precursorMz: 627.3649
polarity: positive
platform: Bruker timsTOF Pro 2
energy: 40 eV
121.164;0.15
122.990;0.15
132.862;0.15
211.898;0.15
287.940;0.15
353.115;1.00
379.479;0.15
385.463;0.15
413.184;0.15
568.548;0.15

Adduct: [2M+H]+
Formula: C18H23N3O2
